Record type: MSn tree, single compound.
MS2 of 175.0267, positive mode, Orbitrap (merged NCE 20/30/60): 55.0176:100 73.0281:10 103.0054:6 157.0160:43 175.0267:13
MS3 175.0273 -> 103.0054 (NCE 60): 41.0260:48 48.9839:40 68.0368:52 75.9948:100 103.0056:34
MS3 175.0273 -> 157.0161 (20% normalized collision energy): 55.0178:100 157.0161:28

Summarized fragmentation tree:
C6H8ClN2O2+ -(C3H4O2)-> C3H4ClN2+
C6H8ClN2O2+ -(H2O)-> C6H6ClN2O+
Q: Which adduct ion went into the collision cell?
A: [M+H]+
Q: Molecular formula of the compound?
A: C6H7ClN2O2
Q: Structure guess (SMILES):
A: O=C(O)CCn1cc(Cl)cn1
